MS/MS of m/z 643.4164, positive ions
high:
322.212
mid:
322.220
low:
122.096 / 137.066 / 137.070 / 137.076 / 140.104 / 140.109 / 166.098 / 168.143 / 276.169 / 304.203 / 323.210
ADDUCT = [2M+H]+
NEUTRAL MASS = 321.2052
FORMULA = C17H27N3O3
SMILES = CCOC1CC(O)C12CCN(C(=O)c1cc(C(C)C)[nH]n1)CC2
INSTRUMENT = Bruker timsTOF Pro 2
COLLISION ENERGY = 20/40/60 eV combined
CCS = 278.3
